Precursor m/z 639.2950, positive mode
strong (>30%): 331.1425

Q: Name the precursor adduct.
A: [2M+Na]+
Q: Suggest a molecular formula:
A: C19H20N2O2
Q: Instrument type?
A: Bruker timsTOF Pro 2
Q: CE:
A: 20 eV
Q: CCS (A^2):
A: 255.7
